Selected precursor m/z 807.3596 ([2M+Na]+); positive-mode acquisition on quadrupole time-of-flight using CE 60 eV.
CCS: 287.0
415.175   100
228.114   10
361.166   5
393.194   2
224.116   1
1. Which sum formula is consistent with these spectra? C22H24N4O3
2. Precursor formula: C44H48N8NaO6+
3. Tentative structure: COC(=O)Cc1ccccc1NC(=O)c1nc(C)n(-c2ccccc2C(C)C)n1
4. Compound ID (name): methyl 2-(2-{5-methyl-1-[2-(propan-2-yl)phenyl]-1H-1,2,4-triazole-3-amido}phenyl)acetate
